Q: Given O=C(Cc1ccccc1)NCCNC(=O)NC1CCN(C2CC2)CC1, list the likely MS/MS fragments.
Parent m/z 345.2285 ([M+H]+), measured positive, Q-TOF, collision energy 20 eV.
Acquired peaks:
30-100%:
167.1186, 179.1185
5-30%:
162.0919, 345.2286
0-5%:
124.1122, 141.1391
